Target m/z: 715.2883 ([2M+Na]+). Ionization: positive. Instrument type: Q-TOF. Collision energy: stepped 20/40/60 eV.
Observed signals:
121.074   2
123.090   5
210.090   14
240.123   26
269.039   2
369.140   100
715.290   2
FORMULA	C19H20F2N2O2
FRAGMENTS	123.090 C5H12N2Na+
SMILES	NCC1CCN(C(=O)C(Oc2ccc(F)c(F)c2)c2ccccc2)C1
NAME	1-[3-(aminomethyl)pyrrolidin-1-yl]-2-(3,4-difluorophenoxy)-2-phenylethan-1-one
